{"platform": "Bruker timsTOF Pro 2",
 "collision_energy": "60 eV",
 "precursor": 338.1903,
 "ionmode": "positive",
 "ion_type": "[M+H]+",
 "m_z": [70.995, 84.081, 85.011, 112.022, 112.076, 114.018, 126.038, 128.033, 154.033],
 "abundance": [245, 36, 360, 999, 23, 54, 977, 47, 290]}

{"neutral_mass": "337.1824", "precursor_ion": "C17H28N3O2S+", "fragments": "154.033 C7H8NOS+, 126.038 C6H8NS+, 112.022 C5H6NS+, 84.081 C5H10N+", "diagnostic_ions": "84.081 = tetrahydropyridinium (piperidine type)", "formula": "C17H27N3O2S", "rdbe": "6", "groups": "amide, piperidine, thiazole", "smiles": "Cc1nc(CCC(=O)N2CCC(C(=O)N(C)C(C)C)CC2)cs1"}
